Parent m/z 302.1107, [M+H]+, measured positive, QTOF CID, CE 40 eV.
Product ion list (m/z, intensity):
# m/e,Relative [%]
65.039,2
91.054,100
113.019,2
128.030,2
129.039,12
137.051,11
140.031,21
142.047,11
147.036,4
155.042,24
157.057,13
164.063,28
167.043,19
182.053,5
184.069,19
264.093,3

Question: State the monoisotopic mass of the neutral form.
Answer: 301.1027
Question: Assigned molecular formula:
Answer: C16H13F2N3O
Question: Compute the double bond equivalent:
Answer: 11
Question: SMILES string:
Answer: Fc1ccc(NCc2noc(Cc3ccccc3)n2)cc1F
